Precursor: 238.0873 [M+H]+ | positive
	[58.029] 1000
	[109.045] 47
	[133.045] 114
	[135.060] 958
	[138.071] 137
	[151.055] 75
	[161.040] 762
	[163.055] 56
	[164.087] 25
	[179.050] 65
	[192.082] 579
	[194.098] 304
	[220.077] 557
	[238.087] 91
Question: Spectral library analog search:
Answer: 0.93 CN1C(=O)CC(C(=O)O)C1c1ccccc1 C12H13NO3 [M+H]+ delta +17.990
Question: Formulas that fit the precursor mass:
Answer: C9H17Cl2N3 (+0.3 ppm), C12H12FNO3 (-0.4 ppm), C10H14F3NS (+0.5 ppm), C6H13FN5O2P (+3.9 ppm); 7 CHNOPSFCl formulas within 5 ppm
Question: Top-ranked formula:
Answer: C12H12FNO3
Question: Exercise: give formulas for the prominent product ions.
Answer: 220.077 C12H11FNO2+, 192.082 C11H11FNO+, 161.040 C10H6FO+, 135.060 C9H8F+, 58.029 C2H4NO+
Question: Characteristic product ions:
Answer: 109.045 = fluorobenzyl
Question: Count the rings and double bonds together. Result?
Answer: 7
Question: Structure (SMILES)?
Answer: CN1C(=O)CC(C(=O)O)C1c1ccc(F)cc1
Question: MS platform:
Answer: Orbitrap ID-X
Question: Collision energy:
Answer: NCE 30%
